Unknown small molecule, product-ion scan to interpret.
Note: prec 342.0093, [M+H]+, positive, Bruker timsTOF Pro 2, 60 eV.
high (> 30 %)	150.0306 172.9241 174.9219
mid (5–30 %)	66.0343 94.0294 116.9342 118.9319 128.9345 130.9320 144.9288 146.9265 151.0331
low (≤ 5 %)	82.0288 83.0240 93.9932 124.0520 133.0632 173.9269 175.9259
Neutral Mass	341.0011
Precursor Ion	C12H13BrN3O4+
Fragments	172.9241 C5H2BrO2+, 150.0306 C6H4N3O2+, 144.9288 C4H2BrO+, 128.9345 C4H2Br+, 116.9342 C3H2Br+, 94.0294 C5H4NO+, 82.0288 C4H4NO+, 66.0343 C4H4N+
Formula	C12H12BrN3O4
Rdbe	8
Groups	ester, amide, furan, pyrazole, aryl bromide
Name	ethyl 3-(3-bromofuran-2-amido)-1-methyl-1H-pyrazole-4-carboxylate
Smiles	CCOC(=O)c1cn(C)nc1NC(=O)c1occc1Br
